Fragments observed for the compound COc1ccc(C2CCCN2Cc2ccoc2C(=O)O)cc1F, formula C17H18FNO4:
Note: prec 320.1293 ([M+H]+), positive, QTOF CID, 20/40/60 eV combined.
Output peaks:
97.029[5] 109.045[16] 125.027[24] 127.055[5] 139.056[25] 146.053[6] 147.061[16] 148.068[13]
149.040[10] 164.063[15] 179.087[63] 320.130[100]
